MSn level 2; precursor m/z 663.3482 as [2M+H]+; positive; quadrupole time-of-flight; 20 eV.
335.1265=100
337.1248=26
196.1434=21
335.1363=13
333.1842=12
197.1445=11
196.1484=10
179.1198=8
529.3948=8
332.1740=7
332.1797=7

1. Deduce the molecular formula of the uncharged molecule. C18H22FN3O2
2. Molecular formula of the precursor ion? C36H45F2N6O4+
3. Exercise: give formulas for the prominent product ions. 196.1434 C10H18N3O+
4. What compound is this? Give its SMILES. CCC(CC)n1nc(C(=O)NC2COc3cccc(F)c32)cc1C
